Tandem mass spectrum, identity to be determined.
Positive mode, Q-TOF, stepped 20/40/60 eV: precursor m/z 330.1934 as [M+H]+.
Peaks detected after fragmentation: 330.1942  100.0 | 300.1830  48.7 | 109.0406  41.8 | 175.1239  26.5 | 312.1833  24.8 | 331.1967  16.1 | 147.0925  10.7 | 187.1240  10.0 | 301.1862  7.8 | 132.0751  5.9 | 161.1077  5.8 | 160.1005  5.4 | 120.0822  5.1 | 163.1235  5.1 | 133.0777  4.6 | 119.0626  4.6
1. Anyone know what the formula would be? C17H23N5O2
2. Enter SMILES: Cn1cc(C(=O)N2CCc3c(ncn3CC)C23CCOCC3)cn1
3. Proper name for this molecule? 1-ethyl-5-(1-methyl-1H-pyrazole-4-carbonyl)-1,5,6,7-tetrahydrospiro[imidazo[4,5-c]pyridine-4,4'-oxane]
